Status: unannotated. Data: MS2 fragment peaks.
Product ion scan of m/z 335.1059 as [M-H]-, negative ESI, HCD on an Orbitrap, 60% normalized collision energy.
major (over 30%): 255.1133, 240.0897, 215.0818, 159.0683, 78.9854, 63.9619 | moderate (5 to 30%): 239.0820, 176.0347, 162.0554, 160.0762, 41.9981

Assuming [M-H]-, subtracting the adduct gives 335.1059 + 1.0073 = 336.1132 Da for the neutral.
Searched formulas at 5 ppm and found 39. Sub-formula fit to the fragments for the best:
C9H17FN8O3S +1.0 ppm, 100%
C16H20N2O4S -3.6 ppm, 100%
C12H16N8O2S +4.4 ppm, 96%
Equal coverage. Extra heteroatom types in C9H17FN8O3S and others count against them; C16H20N2O4S stands (-3.6 ppm, RDBE 8).
Taking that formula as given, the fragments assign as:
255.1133 C15H15N2O2-, loss of CH4O2S
240.0897 C14H12N2O2-, loss of C2H7O2S
215.0818 C12H11N2O2-, loss of C4H8O2S
160.0762 C10H10NO-, loss of C6H9NO3S
159.0683 C10H9NO-, loss of C6H10NO3S
78.9854 CH3O2S-, loss of C15H16N2O2
63.9619 O2S-, loss of C16H19N2O2
For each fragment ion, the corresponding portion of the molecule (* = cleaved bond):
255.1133 *C1CCN(C(=O)c2ccc3c(c2)C(C)(C)C(=O)N3)C1
160.0762 *c1ccc2c(c1)C(C)(C)C(=O)N2
159.0683 *c1ccc2c(c1)C(C)(C)C(=O)N2
78.9854 *S(C)(=O)=O
The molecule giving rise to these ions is c12ccc(C(=O)N3CCC(S(C)(=O)=O)C3)cc1C(C)(C)C(=O)N2 (C16H20N2O4S).
